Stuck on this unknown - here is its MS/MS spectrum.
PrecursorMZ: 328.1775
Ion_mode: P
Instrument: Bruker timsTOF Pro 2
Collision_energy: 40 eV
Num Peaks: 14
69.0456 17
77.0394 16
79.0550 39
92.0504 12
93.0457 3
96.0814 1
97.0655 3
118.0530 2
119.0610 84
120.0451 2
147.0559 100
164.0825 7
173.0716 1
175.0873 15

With [M+H]+ as the ion type, we get M = 328.1775 - 1.0073 = 327.1702.
10 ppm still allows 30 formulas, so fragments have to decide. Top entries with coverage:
C14H22FN5O3 -1.4 ppm, 100%
C17H21N5O2 +2.1 ppm, 100%
C15H26N3O3P -2.9 ppm, 100%
Both C17H21N5O2 and C14H22FN5O3 annotate the same product ions, yet the formula is C17H21N5O2 (+2.1 ppm, RDBE 10).
Key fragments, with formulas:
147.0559 C8H7N2O+, loss of C9H15N3O
119.0610 C7H7N2+, loss of C10H15N3O2
79.0550 C6H7+, loss of C11H15N5O2
77.0394 C6H5+, loss of C11H17N5O2
69.0456 C3H5N2+, loss of C14H17N3O2
Compound: O=C(NC1CC(Cn2cccn2)CC1O)c1cnc(C2CC2)nc1; Formula: C17H21N5O2
